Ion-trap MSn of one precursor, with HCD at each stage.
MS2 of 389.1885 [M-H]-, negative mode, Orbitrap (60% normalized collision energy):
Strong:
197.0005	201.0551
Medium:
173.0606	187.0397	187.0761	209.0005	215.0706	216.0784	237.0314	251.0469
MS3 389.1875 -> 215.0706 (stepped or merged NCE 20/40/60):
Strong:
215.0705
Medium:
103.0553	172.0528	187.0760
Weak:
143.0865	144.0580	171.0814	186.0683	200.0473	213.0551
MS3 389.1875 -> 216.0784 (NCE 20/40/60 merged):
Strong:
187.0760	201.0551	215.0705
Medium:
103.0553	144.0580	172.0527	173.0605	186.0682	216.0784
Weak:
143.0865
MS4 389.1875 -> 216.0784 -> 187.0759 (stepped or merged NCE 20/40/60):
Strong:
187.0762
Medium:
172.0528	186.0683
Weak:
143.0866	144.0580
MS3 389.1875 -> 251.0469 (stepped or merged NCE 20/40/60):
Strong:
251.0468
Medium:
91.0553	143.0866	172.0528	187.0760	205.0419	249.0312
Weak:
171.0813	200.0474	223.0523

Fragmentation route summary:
C23H30ClO3- -(C10H19Cl)-> C13H11O3-
C23H30ClO3- -(C10H18Cl)-> C13H12O3- -(CHO)-> C12H11O2-
C23H30ClO3- -(C10H18)-> C13H12ClO3-
- Molecular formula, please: C23H31ClO3
- What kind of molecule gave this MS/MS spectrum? Prenol lipids / Sesquiterpenoids
- Record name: Ilicicolin A
- Can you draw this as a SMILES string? CC(C)=CCCC(C)=CCCC(C)=CCc1c(O)c(Cl)c(C)c(C=O)c1O
